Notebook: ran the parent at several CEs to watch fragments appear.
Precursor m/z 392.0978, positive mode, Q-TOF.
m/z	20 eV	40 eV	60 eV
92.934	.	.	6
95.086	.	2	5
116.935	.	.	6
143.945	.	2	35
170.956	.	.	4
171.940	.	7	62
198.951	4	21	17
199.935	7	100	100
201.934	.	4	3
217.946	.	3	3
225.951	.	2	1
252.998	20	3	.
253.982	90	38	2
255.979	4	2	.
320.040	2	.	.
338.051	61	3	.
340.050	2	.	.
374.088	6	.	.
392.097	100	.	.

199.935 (C6H3BrNO2+) becomes the base peak at high energy, while 392.097 (C18H23BrN3O2+) holds that role at low energy.
1. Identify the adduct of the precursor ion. [M+H]+
2. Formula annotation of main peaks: 338.051 C14H17BrN3O2+, 253.982 C10H9BrNO2+, 252.998 C10H10BrN2O+, 199.935 C6H3BrNO2+, 198.951 C6H4BrN2O+, 171.940 C5H3BrNO+, 143.945 C4H3BrN+
3. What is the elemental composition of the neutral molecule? C18H22BrN3O2
4. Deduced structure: N#CC1CCC(CNC(=O)c2cc(Br)cnc2OCC2CC2)CC1
5. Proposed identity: 5-bromo-N-[(4-cyanocyclohexyl)methyl]-2-(cyclopropylmethoxy)pyridine-3-carboxamide
